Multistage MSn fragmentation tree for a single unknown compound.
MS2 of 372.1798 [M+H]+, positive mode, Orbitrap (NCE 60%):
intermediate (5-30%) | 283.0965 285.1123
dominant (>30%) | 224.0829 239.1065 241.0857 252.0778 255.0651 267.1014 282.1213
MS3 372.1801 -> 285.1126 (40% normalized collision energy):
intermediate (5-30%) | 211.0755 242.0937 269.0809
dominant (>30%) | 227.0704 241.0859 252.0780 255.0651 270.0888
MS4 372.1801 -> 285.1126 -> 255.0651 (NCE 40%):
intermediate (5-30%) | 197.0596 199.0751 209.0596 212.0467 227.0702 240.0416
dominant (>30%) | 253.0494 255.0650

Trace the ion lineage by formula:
C21H26NO5+ -(C4H9NO)-> C17H17O4+ -(C2H6)-> C15H11O4+
- Proposed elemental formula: C21H25NO5
- Chemical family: Tropones
- What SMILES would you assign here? CNC1CCc2cc(OC)c(OC)c(OC)c2-c2ccc(OC)c(=O)cc21
- Title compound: Demecolcine
